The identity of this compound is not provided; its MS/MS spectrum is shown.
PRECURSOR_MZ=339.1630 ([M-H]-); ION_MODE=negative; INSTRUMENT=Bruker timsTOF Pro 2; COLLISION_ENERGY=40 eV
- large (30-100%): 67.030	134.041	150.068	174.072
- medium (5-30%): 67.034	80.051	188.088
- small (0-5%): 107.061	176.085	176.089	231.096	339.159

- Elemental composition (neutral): C19H21FN4O
- Proposed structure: CC(C)(CNC(=O)c1ccnn1C1CC1)c1c[nH]c2cc(F)ccc12
